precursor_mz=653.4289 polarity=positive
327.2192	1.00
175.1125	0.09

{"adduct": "[2M+H]+", "formula": "C19H26N4O", "fragments": "327.2192 C19H27N4O+; 175.1125 C12H15O+", "rdbe": "9", "groups": "amide, benzene ring", "smiles": "n1nc(C(C)NC(=O)c2ccccc2CC(C)(C)C)n2c1CCC2", "instrument": "Bruker timsTOF Pro 2", "collision_energy": "40 eV", "ccs": "252.2"}
